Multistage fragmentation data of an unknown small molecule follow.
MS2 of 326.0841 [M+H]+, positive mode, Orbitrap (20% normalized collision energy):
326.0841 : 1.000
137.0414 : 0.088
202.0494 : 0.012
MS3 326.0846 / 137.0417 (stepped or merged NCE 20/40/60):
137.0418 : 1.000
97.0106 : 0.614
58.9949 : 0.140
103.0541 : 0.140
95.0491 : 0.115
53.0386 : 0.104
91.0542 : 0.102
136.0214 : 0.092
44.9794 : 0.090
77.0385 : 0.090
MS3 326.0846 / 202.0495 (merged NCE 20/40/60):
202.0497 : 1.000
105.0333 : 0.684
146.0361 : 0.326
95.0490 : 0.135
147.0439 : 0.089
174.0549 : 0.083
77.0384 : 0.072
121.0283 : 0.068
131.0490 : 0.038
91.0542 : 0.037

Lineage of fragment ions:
C18H16NO3S+, minus C10H7NO3 gives C8H9S+
C18H16NO3S+, minus C7H8S gives C11H8NO3+
Based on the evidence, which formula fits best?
C18H15NO3S
Top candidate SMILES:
O=C(c1cc(=O)c2ccccc2o1)N1CCC(c2cccs2)C1
